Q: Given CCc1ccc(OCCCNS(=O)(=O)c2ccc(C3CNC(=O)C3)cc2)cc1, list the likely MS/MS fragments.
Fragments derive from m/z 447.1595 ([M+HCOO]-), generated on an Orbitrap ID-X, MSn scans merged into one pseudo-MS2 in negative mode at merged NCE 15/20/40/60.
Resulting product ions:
106.042 11
121.065 100
279.079 3
401.152 44
